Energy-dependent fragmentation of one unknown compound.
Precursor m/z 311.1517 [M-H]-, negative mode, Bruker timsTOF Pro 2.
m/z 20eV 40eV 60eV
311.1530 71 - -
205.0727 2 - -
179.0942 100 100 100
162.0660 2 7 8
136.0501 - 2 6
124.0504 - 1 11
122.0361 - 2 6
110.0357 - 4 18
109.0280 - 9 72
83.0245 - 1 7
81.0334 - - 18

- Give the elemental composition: C17H20N4O2
- Candidate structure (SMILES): O=c1[nH]ccnc1N1CCC(NC(=O)Cc2ccc(C)cc2)C1
- Best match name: 2-(4-methylphenyl)-N-[1-(3-oxo-3,4-dihydropyrazin-2-yl)pyrrolidin-3-yl]acetamide
